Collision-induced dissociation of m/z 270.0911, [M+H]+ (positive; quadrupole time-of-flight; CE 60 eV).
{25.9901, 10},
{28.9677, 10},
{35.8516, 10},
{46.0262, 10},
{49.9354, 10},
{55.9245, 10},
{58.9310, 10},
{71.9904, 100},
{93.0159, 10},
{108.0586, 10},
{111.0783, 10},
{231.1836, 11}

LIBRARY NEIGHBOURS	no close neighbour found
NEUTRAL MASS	269.0834
CANDIDATE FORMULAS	C11H15N3O3S (+1.5 ppm), C10H20ClNO3S (-5.3 ppm), C12H16NO4P (+7.9 ppm); 27 CHNOPSFCl formulas within 10 ppm
FORMULA	C11H15N3O3S
SMILES	CC(C)N1CCN(C(=O)c2csc(=O)[nH]2)CC1=O
NAME	4-(2-oxo-2,3-dihydro-1,3-thiazole-4-carbonyl)-1-(propan-2-yl)piperazin-2-one
